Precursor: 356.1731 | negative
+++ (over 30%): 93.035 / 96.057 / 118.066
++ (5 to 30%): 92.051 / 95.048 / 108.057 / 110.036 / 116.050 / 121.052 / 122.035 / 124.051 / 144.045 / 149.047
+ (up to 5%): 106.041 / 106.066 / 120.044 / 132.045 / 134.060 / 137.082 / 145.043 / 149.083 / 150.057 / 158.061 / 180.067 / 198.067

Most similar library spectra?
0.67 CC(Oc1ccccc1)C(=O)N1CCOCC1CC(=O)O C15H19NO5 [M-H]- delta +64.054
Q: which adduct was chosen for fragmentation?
[M-H]-
Neutral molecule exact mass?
357.1801
Formulas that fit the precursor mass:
C18H23N5O3 (+0.8 ppm), C13H24ClN9O (+3.2 ppm), C13H23F4N5O2 (+4.4 ppm), C13H29F2N5S2 (-8.0 ppm); 45 CHNOPSFCl formulas within 10 ppm
Elemental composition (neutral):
C18H23N5O3
Suggested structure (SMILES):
Cc1n[nH]c(C2CN(C(=O)c3ccccc3N3CCOCC3)CCO2)n1
Which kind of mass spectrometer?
Bruker timsTOF Pro 2
Energy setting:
60 eV
CCS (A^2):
185.3
